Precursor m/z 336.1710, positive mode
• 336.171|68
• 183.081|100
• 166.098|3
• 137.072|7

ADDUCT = [M+H]+
FORMULA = C20H21N3O2
PRECURSOR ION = C20H22N3O2+
FRAGMENTS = 183.081 C13H11O+, 166.098 C8H12N3O+, 137.072 C7H9N2O+
GROUPS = amide; phenol; benzene ring; pyrazole
SMILES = Cn1cc(CCC(=O)NCc2ccc(-c3ccc(O)cc3)cc2)cn1
INSTRUMENT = Bruker timsTOF Pro 2
COLLISION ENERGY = 20 eV
CCS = 176.3
